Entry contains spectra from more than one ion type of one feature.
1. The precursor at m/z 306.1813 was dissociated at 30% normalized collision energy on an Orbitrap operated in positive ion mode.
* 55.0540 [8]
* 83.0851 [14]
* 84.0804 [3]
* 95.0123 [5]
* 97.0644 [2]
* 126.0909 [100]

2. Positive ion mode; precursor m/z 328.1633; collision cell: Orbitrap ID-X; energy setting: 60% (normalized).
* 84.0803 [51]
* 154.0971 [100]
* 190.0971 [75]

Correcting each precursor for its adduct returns 305.1740 from 306.1813 as [M+H]+, 305.1741 from 328.1633 as [M+Na]+.
Formula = C16H23N3O3
Fragments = from the [M+Na]+ precursor, 190.0971 C10H12N3O+; 154.0971 C7H12N3O+; 84.0803 C5H10N+
Smiles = CC1CCN(C(=O)N2CCN(C(=O)c3ccco3)CC2)CC1
